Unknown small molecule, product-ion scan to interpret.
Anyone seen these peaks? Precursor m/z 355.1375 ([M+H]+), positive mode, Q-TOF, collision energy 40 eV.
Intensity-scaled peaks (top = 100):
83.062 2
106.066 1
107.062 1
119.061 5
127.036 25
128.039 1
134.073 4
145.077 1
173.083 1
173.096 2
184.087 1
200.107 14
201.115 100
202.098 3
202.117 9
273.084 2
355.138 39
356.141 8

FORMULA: C19H16F2N4O
SMILES: O=C(Cc1ccc(F)cc1F)Nc1cccc(-c2nc(C3CC3)n[nH]2)c1
